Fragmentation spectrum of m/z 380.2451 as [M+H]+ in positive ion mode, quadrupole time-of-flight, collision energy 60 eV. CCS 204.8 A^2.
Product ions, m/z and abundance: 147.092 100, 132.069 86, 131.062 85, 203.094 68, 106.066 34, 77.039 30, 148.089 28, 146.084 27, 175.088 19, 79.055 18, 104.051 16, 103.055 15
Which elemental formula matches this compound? C22H29N5O. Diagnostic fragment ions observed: 77.039 = phenyl. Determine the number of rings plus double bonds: 11. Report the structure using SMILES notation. Cn1nc(C)c(-c2cc(C(=O)N(CCCC)C(C)c3ccccc3)[nH]n2)c1C.
